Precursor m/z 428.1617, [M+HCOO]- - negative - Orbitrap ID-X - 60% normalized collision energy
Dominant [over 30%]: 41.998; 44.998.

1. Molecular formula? C24H21N3O2
2. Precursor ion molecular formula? C25H22N3O4-
3. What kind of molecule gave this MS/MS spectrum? Indoles
4. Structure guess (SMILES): O=C(NCCc1c[nH]c2ccccc12)c1cc2occc2n1Cc1ccccc1
